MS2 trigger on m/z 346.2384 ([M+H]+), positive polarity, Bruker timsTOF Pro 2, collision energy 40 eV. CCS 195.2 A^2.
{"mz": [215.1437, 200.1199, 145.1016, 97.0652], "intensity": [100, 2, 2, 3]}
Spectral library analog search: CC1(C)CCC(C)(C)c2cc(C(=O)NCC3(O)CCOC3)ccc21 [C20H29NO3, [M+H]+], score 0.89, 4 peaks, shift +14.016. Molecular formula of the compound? C21H31NO3. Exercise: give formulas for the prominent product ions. 215.1437 C15H19O+; 97.0652 C6H9O+. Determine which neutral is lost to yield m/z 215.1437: C6H13NO2. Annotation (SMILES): OC1(CNC(=O)c2ccc3c(c2)C(C)(C)CCC3(C)C)CCOCC1.
